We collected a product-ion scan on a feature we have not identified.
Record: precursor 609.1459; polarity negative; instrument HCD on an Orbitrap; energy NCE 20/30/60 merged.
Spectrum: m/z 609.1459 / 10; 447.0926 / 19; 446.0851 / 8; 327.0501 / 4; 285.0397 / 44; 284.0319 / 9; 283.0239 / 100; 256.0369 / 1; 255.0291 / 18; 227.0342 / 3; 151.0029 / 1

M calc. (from [M-H]-): 609.1459 + 1.0073 = 610.1532 Da
How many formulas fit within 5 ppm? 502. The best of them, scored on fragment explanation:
C27H35ClF3O6PS -0.1 ppm, 100%
C29H27FN4O8S -0.3 ppm, 100%
C27H30O16 -0.3 ppm, 100%
Tie-break: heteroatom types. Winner C27H30O16 (-0.3 ppm, RDBE 13); runner-up C29H27FN4O8S needs more element kinds.
With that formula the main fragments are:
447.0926 C21H19O11-, loss of an anhydrohexose (C6H10O5)
446.0851 C21H18O11-, loss of C6H11O5
327.0501 C17H11O7-, loss of C10H18O9
285.0397 C15H9O6-, loss of C12H20O10
284.0319 C15H8O6-, loss of C12H21O10
283.0239 C15H7O6-, loss of C12H22O10
255.0291 C14H7O5-, loss of C13H22O11
Candidate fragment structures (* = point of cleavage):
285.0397 *Oc1cc(O)c2c(=O)c(O*)c(-c3ccc(O)cc3)oc2c1
284.0319 *Oc1cc(O)c2c(=O)c(O*)c(-c3ccc(O)cc3)oc2c1
283.0239 *Oc1cc(O)c2c(=O)c(O*)c(-c3ccc(O)cc3)oc2c1
Assigned: Kaempferol 3,7-diglucoside / C27H30O16 / O=c1c(OC2OC(CO)C(O)C(O)C2O)c(-c2ccc(O)cc2)oc2cc(OC3OC(CO)C(O)C(O)C3O)cc(O)c12
Without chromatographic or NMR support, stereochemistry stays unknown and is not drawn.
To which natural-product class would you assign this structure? Shikimates and Phenylpropanoids > Flavonoids
